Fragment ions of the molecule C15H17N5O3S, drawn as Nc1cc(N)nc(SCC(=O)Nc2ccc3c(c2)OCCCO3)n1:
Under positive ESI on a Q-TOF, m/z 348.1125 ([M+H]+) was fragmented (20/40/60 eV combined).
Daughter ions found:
#mass,I %,ion
67.0293,3.1,
79.0293,6.6,C4H3N2+
96.0562,6.9,C4H6N3+
126.0126,12.2,C4H4N3S+
138.0125,9.6,C5H4N3S+
155.0392,63.0,C5H7N4S+
157.0351,3.4,
183.0340,100.0,C6H7N4OS+
185.0304,5.6,
348.1131,4.9,C15H18N5O3S+
Ion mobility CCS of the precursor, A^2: 184.8
